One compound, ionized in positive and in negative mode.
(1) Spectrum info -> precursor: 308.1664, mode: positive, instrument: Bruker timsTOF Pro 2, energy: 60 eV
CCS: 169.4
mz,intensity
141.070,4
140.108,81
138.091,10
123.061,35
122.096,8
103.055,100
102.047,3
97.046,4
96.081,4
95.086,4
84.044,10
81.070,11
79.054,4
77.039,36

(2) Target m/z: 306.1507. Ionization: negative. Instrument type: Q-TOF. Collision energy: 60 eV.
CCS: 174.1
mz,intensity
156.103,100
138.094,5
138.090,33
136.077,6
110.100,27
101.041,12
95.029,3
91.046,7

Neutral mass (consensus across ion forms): 307.1591 from 308.1664 as [M+H]+, 307.1580 from 306.1507 as [M-H]-
{"formula": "C17H22FNO3", "fragments": "from the [M-H]- precursor, 156.103 C8H14NO2-, 136.077 C8H10NO-, 95.029 C6H4F-", "smiles": "CC(C(=O)N1CCCCC1CCC(=O)O)c1cccc(F)c1"}
